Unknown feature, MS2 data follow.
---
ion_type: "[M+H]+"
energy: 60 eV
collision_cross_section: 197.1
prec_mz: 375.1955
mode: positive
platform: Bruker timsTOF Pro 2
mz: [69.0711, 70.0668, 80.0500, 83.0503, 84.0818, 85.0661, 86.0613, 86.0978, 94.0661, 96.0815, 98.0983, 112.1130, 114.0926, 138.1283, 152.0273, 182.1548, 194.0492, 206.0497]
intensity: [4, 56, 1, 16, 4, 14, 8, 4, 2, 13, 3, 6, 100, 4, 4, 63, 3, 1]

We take [M+H]+, so the intact neutral weighs 375.1955 - 1.0073 = 374.1882 Da.
Only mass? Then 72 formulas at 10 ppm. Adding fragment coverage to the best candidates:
C15H24F2N6O3 +1.1 ppm, 100%
C18H26N6OS -1.8 ppm, 100%
C20H27ClN4O +2.4 ppm, 100%
Both C20H27ClN4O and C15H24F2N6O3 account for the product ions equally. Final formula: C20H27ClN4O (+2.4 ppm, RDBE 9).
Here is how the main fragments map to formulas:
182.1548 C11H20NO+, loss of C9H8ClN3
138.1283 C9H16N+, loss of C11H12ClN3O
114.0926 C6H12NO+, loss of C14H16ClN3
112.1130 C7H14N+, loss of C13H14ClN3O
96.0815 C6H10N+, loss of C14H18ClN3O
85.0661 C5H9O+, loss of C15H19ClN4
84.0818 C5H10N+, loss of C15H18ClN3O
83.0503 C5H7O+, loss of C15H21ClN4
70.0668 C4H8N+, loss of C16H20ClN3O
The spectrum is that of N-{[5-(4-chlorophenyl)-4-methyl-4H-1,2,4-triazol-3-yl]methyl}-N-[(oxolan-2-yl)methyl]cyclopentanamine, C20H27ClN4O, SMILES c1cc(Cl)ccc1-c1nnc(CN(CC2CCCO2)C2CCCC2)n1C.
